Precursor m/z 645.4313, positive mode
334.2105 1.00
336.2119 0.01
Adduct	[2M+Na]+
Formula	C16H29N3O3
Instrument	Bruker timsTOF Pro 2
Collision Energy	20 eV
Ccs	254.6
